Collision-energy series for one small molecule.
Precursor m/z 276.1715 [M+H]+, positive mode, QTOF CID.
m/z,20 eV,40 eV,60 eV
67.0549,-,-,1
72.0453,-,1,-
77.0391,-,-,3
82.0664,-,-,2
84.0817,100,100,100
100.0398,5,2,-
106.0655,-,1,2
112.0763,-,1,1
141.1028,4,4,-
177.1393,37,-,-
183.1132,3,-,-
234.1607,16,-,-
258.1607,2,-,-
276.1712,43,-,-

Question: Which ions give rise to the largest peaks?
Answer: 234.1607 C13H20N3O+; 177.1393 C11H17N2+; 84.0817 C5H10N+
Question: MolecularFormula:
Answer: C15H21N3O2
Question: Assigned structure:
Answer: CC(=O)NCC(=O)N1CCCC(Nc2ccccc2)C1
